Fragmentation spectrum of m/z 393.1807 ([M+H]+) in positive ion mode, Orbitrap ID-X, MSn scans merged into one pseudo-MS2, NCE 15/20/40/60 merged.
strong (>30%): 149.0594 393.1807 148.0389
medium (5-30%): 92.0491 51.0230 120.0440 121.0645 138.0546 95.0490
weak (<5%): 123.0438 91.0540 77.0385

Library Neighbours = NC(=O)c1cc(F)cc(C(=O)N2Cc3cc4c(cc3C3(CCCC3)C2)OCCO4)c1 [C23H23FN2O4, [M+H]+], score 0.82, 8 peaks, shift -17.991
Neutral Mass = 392.1736
Formula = C23H24N2O4
Diagnostic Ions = 91.0540 = benzyl/tropylium, 77.0385 = phenyl
Smiles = NC(=O)c1cccc(C(=O)N2Cc3cc4c(cc3C3(CCCC3)C2)OCCO4)c1
Name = 3-({3,6,7,8-tetrahydro-2H-spiro[[1,4]dioxino[2,3-g]isoquinoline-9,1'-cyclopentan]-7-yl}carbonyl)benzamide
